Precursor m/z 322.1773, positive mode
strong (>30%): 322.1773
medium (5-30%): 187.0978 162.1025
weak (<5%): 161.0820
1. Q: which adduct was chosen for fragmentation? [M+H]+
2. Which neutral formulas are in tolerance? C17H19N7 (-0.5 ppm), C9H23N9O2S (+1.5 ppm), C14H28NO5P (-1.5 ppm), C16H23F4NO (-4.8 ppm); 13 CHNOPSFCl formulas within 5 ppm
3. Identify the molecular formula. C17H19N7
4. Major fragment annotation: 187.0978 C10H11N4+; 162.1025 C9H12N3+; 161.0820 C8H9N4+
5. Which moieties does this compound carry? piperazine, pyrimidine
6. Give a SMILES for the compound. c1cc2c(N3CCN(c4ncnc5c4CCC5)CC3)ncnc2[nH]1
7. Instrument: Orbitrap ID-X
8. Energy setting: NCE 20%
